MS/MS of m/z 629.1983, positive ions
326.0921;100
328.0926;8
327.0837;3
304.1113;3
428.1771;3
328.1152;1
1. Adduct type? [2M+Na]+
2. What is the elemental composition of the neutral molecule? C15H17N3O2S
3. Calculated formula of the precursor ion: C30H34N6NaO4S2+
4. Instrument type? Bruker timsTOF Pro 2
5. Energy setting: 20 eV
6. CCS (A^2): 232.5
